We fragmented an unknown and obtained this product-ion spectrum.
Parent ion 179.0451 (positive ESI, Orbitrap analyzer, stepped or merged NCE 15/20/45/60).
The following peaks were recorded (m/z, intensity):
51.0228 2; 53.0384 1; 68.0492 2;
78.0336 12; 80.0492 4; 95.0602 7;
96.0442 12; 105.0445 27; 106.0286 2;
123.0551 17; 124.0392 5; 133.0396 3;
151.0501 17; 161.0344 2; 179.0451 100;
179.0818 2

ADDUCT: [M+H]+
FORMULA: C8H6N2O3
SMILES: O=C1Cc2c(C(=O)O)ccnc2N1
